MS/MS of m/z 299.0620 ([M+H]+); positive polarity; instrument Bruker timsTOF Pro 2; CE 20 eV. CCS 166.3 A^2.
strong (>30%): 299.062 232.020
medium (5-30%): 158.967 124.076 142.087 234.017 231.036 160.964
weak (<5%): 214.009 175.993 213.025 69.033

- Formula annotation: C13H15ClN2O2S
- Which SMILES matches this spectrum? C1C(NC(=O)C2CC2)CN1C(=O)c1scc(C)c1Cl
